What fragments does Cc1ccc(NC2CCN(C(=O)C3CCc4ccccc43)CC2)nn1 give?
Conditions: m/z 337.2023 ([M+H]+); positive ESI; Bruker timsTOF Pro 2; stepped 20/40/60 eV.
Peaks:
82.065 3
84.081 17
91.054 8
110.072 26
115.054 20
117.070 94
122.071 2
176.118 4
193.145 22
337.203 100
CCS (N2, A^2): 172.7
